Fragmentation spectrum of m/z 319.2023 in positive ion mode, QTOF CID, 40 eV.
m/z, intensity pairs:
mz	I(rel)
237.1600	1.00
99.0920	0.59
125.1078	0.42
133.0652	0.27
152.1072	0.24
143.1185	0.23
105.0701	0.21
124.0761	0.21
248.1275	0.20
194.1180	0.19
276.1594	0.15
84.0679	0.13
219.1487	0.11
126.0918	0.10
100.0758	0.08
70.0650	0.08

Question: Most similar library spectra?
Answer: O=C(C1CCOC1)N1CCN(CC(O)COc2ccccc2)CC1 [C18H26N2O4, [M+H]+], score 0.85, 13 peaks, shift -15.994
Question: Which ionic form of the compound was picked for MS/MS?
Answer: [M+H]+
Question: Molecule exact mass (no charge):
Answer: 318.1943
Question: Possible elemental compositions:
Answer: C15H27FN2O4 (-1.5 ppm), C18H26N2O3 (+2.1 ppm), C16H31O4P (-3.1 ppm), C15H30N2O3S (-8.5 ppm), C13H24F2N6O (-9.2 ppm); 17 CHNOPSFCl formulas within 10 ppm
Question: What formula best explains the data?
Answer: C18H26N2O3
Question: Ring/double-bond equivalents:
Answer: 7
Question: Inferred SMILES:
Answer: O=C(C1CCC1)N1CCN(CC(O)COc2ccccc2)CC1
Question: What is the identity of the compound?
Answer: 1-(4-cyclobutanecarbonylpiperazin-1-yl)-3-phenoxypropan-2-ol
